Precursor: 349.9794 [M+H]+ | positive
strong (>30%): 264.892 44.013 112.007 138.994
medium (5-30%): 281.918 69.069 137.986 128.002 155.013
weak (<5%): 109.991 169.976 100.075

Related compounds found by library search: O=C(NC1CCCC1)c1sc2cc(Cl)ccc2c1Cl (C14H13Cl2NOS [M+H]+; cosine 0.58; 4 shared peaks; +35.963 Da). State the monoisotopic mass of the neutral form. 348.9730. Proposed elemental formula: C12H13ClINO. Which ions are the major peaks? 281.918 C7H6ClINO+, 264.892 C7H3ClIO+, 155.013 C7H6ClNO+, 138.994 C7H4ClO+, 137.986 C7H3ClO+, 112.007 C6H5Cl+, 69.069 C5H9+, 44.013 CH2NO+. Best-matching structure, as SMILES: O=C(NC1CCCC1)c1cc(I)ccc1Cl. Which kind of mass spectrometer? Orbitrap ID-X. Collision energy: NCE 60.
